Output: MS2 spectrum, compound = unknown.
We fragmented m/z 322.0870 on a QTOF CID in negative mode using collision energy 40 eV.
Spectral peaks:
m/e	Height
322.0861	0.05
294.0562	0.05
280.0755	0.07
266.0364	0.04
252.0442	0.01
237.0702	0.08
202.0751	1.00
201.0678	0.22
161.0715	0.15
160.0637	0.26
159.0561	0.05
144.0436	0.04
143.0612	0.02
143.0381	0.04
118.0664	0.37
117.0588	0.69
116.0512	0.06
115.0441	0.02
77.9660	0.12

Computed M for [M-H]-: 322.0870 + 1.0073 = 323.0943
Note: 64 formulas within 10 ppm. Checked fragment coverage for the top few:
C14H17N3O4S +0.9 ppm, 100%
C13H15FN5O2P -1.4 ppm, 98%
C10H16F2N5O3P -5.0 ppm, 98%
Coverage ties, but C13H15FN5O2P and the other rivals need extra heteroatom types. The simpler C14H17N3O4S is right (+0.9 ppm; RDBE 8).
Interpretation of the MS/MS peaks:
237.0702 C11H13N2O2S-, loss of C3H3NO2
202.0751 C11H10N2O2-, loss of C3H6NO2S
201.0678 C11H9N2O2-, loss of C3H7NO2S
161.0715 C9H9N2O-, loss of C5H7NO3S
118.0664 C8H8N-, loss of C6H8N2O4S
117.0588 C8H7N-, loss of C6H9N2O4S
77.9660 NO2S-, loss of C14H16N2O2
Q: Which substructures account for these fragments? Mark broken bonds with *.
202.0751 *Nc1ccc(C2CC(=O)NC(=O)C2)cc1
201.0678 *Nc1ccc(C2CC(=O)NC(=O)C2)cc1
77.9660 *NS(*)(=O)=O
Structure: O=C1CC(c2ccc(NS(=O)(=O)N3CCC3)cc2)CC(=O)N1 (C14H17N3O4S).
